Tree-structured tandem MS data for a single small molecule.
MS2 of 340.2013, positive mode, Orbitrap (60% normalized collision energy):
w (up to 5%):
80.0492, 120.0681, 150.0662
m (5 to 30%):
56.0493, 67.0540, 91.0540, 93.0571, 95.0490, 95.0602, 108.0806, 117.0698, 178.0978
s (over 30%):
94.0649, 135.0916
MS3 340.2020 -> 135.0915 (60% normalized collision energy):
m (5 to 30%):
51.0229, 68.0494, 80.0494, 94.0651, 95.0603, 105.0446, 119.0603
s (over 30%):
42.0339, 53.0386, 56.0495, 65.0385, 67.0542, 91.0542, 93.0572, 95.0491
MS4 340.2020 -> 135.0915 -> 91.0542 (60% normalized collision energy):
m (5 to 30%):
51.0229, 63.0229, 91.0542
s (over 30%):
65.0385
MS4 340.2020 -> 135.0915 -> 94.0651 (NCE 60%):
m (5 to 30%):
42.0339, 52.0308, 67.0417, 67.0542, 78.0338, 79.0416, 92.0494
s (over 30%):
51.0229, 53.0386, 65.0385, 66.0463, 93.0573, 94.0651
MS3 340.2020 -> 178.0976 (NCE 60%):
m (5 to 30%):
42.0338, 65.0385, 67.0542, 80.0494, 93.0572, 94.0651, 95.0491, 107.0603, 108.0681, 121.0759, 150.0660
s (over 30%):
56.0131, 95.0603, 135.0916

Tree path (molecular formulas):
C20H26N3O2+ -(C12H15NO2)-> C8H11N2+ -(CH4N2)-> C7H7+
C20H26N3O2+ -(C12H15NO2)-> C8H11N2+ -(C2H3N)-> C6H8N+
C20H26N3O2+ -(C11H14O)-> C9H12N3O+
- Ion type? [M+H]+
- Proposed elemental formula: C20H25N3O2
- SMILES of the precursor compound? Cn1nc(C2CC2)cc1CNC(=O)C1CCCOC1c1ccccc1
